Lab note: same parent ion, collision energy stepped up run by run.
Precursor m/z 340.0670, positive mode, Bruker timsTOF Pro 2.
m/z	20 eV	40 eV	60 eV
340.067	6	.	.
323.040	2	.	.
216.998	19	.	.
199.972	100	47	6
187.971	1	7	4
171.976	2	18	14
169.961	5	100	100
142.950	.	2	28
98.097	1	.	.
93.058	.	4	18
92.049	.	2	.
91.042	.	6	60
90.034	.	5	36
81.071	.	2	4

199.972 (C7H7BrNO+) rules the low-energy spectrum, and 169.961 (C6H5BrN+) rules the high-energy one.
Adduct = [M+H]+
Formula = C14H18BrN3O2
Smiles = COc1ncc(Br)cc1CNC(=O)NCC1CC=CC1
